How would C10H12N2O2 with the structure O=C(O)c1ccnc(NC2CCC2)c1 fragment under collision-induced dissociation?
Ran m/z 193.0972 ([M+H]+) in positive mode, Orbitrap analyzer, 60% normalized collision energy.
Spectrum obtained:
# High
55.0540 [C4H7+]
# Mid
53.0383 [C4H5+] 66.0335 69.0695 107.0599 [C6H7N2+] 139.0499 [C6H7N2O2+] 151.0498 [C7H7N2O2+]
# Low
52.0179 79.0287 96.0439 [C5H6NO+] 105.0445 [C6H5N2+]
